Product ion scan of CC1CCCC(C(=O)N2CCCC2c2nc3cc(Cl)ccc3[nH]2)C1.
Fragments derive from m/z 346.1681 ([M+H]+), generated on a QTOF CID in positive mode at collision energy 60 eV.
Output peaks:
205.051 = 45%; 203.037 = 9%; 193.053 = 5%; 190.030 = 55%; 169.076 = 13%; 168.068 = 2%; 166.029 = 5%; 165.022 = 8%; 155.061 = 10%; 153.022 = 100%; 126.011 = 3%; 118.053 = 6%; 117.045 = 9%; 97.101 = 23%; 90.034 = 2%; 70.065 = 43%; 69.070 = 4%
Collision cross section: 189.4
